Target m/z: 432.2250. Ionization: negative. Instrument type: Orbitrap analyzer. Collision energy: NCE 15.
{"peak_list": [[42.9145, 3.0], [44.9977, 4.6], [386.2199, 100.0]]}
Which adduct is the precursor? [M+HCOO]-. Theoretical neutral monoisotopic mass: 387.2270. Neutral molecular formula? C20H29N5O3. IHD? 9. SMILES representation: O=C1NCCN1C1CCN(C(=O)Nc2cccc(C(=O)NC(C)(C)C)c2)CC1.
